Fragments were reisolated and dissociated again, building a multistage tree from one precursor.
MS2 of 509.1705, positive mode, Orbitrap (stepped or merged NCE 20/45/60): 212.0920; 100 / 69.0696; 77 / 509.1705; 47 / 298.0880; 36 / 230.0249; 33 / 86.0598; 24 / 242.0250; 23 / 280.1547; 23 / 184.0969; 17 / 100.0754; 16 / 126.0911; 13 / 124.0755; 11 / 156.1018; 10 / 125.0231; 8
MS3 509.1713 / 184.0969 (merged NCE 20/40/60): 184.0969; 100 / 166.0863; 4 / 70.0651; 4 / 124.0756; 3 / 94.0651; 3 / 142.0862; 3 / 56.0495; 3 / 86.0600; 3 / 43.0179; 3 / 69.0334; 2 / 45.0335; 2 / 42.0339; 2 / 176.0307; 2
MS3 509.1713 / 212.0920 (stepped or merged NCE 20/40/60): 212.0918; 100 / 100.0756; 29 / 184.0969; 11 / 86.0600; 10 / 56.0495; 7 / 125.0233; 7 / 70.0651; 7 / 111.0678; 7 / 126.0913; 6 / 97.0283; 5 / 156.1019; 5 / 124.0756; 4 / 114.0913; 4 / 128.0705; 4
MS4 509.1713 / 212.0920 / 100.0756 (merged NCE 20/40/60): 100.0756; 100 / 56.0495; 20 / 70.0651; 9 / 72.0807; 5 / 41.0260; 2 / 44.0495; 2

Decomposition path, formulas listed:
C25H28F3N2O4S+, minus C16H14F3NOS gives C9H14NO3+
C25H28F3N2O4S+, minus C15H14F3NS gives C10H14NO4+, minus C5H4O3 gives C5H10NO+
Q: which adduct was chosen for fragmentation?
[M+H]+
Which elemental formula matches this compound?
C25H27F3N2O4S
Resolved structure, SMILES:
O=c1cc(CN2CCOCC2)occ1OCCCCCSc1ccnc2cc(C(F)(F)F)ccc12
